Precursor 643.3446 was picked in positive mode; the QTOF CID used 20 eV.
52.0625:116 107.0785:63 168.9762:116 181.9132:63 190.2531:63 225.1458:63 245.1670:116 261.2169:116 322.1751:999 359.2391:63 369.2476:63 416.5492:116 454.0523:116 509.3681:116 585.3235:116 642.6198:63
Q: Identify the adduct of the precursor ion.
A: [2M+H]+
Q: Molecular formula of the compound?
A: C16H23N3O4
Q: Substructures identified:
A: carboxylic acid, amide, tertiary amine, pyrrolidine
Q: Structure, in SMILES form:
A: Cc1cc(NC(=O)CCN2C(C(=O)O)CC3CCCCC32)no1
